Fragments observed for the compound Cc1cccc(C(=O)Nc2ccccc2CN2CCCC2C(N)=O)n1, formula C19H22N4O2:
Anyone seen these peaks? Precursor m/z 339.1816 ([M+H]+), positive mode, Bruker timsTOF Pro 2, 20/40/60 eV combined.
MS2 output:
339.182	137	C19H23N4O2+
294.161	49	C18H20N3O+
225.104	999	C14H13N2O+
197.108	63	C13H13N2+
182.085	34	C12H10N2+
132.045	21	C8H6NO+
106.066	48	C7H8N+
92.050	195	C6H6N+
